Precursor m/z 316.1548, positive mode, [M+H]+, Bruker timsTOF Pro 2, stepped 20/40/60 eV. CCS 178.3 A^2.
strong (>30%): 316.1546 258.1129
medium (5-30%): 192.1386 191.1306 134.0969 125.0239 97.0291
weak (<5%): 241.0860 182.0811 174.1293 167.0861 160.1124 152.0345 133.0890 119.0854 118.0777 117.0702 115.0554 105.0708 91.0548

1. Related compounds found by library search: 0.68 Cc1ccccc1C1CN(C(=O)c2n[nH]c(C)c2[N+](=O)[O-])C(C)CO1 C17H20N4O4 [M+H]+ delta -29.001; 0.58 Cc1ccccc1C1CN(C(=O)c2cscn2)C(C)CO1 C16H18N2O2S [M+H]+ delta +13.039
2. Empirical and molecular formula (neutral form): C18H21NO4
3. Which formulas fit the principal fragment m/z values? 258.1129 C15H16NO3+; 125.0239 C6H5O3+; 97.0291 C5H5O2+
4. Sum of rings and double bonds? 9
5. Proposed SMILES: Cc1ccccc1C1CN(Cc2cc(=O)c(O)co2)C(C)CO1
6. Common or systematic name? 5-hydroxy-2-{[5-methyl-2-(2-methylphenyl)morpholin-4-yl]methyl}-4H-pyran-4-one
